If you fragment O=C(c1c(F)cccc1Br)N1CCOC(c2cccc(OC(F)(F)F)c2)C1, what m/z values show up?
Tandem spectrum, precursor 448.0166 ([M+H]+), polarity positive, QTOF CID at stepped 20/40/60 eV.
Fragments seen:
172.9401 ... 9, 197.0765 ... 3, 200.9351 ... 100, 230.0795 ... 3, 244.9613 ... 3, 282.0668 ... 6, 360.9855 ... 4, 448.0176 ... 28
CCS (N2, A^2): 187.8
